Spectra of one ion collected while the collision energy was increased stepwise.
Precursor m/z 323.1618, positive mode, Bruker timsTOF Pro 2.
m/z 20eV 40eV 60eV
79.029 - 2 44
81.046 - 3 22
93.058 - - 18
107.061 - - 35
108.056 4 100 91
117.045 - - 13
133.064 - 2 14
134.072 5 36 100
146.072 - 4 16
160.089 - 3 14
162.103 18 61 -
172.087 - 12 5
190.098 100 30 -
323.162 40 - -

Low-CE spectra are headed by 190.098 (C10H12N3O+); high-CE spectra are headed by 134.072 (C7H8N3+).
ADDUCT	[M+H]+
FORMULA	C17H18N6O
SMILES	O=C(Nc1ccc2c[nH]nc2c1)C1CCN(c2cnccn2)CC1
